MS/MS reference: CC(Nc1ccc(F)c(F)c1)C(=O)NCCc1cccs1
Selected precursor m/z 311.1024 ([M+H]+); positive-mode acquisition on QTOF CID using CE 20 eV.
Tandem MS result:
intense [over 30%]: 156.0624
moderate [5 to 30%]: 111.0267 128.0532
faint [up to 5%]: 311.1024
